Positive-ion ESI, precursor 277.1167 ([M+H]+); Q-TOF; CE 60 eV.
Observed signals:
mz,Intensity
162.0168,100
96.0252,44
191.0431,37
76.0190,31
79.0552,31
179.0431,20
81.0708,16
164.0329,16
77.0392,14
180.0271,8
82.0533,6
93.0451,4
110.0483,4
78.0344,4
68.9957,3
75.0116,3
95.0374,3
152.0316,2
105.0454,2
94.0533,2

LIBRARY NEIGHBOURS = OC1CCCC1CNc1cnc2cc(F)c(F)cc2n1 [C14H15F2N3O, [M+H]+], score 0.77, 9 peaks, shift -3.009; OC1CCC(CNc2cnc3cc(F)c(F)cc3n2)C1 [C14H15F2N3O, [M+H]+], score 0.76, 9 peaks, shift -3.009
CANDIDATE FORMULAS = C12H15F3N2O2 (+3.1 ppm), C17H18ClF (+4.8 ppm), C7H18F2N4O3S (+9.6 ppm); 22 CHNOPSFCl formulas within 10 ppm
FORMULA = C12H15F3N2O2
PRECURSOR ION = C12H16F3N2O2+
NAME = 3-({[5-(trifluoromethoxy)pyridin-2-yl]amino}methyl)cyclopentan-1-ol
SMILES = c1nc(NCC2CCC(O)C2)ccc1OC(F)(F)F
